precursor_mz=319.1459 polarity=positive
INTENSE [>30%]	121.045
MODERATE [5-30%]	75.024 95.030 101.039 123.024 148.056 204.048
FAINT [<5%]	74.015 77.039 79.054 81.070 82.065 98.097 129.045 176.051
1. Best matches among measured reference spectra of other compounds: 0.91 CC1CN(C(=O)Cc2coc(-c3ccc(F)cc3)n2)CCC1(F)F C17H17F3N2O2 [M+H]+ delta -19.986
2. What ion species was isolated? [M+H]+
3. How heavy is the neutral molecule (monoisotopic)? 318.1380
4. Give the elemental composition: C17H19FN2O3
5. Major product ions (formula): 148.056 C9H7FN+; 98.097 C6H12N+; 95.030 C6H4F+; 81.070 C6H9+; 79.054 C6H7+
6. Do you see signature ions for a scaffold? 77.039 = phenyl
7. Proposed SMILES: CC1(C)C(O)CCN1C(=O)Cc1coc(-c2ccc(F)cc2)n1
8. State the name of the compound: 2-[2-(4-fluorophenyl)-1,3-oxazol-4-yl]-1-(3-hydroxy-2,2-dimethylpyrrolidin-1-yl)ethan-1-one
9. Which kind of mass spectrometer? Bruker timsTOF Pro 2
10. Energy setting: 60 eV
11. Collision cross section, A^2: 177.4
